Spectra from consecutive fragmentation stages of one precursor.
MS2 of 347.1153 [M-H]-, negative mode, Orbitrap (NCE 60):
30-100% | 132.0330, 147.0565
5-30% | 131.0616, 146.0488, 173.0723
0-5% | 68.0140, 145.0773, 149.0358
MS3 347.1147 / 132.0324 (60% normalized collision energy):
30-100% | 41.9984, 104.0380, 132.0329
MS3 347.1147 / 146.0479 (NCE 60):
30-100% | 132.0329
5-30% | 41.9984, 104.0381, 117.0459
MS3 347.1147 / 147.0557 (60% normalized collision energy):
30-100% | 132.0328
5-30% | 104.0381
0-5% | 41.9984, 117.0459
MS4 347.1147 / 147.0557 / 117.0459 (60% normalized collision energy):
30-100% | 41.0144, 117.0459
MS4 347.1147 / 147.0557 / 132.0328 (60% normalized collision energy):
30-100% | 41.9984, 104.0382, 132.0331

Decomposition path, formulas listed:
C19H15N4O3-, minus C12H11N2O2 gives C7H4N2O-
C19H15N4O3-, minus C11H9N2O2 gives C8H6N2O-
C19H15N4O3-, minus C11H8N2O2 gives C8H7N2O-, minus CH2O gives C7H5N2-
C19H15N4O3-, minus C11H8N2O2 gives C8H7N2O-, minus CH3 gives C7H4N2O-
{"formula": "C19H16N4O3", "smiles": "Cc1ccc(NC(=O)c2ccc3[nH]c(=O)n(C)c3c2)cc1-c1ncco1"}
